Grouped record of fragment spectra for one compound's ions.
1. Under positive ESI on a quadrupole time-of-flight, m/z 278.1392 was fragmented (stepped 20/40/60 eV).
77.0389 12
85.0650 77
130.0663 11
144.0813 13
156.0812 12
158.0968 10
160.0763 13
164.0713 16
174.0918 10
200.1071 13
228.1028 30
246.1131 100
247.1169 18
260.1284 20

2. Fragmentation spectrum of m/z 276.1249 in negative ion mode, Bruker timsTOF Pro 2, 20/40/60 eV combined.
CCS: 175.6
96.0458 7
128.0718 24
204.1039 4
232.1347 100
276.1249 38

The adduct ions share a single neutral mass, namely 277.1319 from 278.1392 as [M+H]+, 277.1322 from 276.1249 as [M-H]-.
FORMULA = C15H19NO4
FRAGMENTS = from the [M-H]- precursor, 232.1347 C14H18NO2-, 204.1039 C12H14NO2-, 128.0718 C6H10NO2-, 96.0458 C5H6NO-
SMILES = COC1(C(=O)Nc2cc(C(=O)O)c(C)cc2C)CCC1
